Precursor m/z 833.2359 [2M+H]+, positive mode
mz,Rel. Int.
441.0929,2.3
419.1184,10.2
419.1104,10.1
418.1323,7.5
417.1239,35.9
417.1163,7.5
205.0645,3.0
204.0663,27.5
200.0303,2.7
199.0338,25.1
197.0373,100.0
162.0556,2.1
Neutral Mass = 416.1139
Formula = C21H21ClN2O5
Fragments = 204.0663 C11H10NO3+; 197.0373 C10H10ClO2+
Smiles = O=C(CCN1C(=O)COc2ccccc21)NCc1cc(Cl)c2c(c1)OCCCO2
Instrument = Bruker timsTOF Pro 2
Collision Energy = 40 eV
Ccs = 269.6
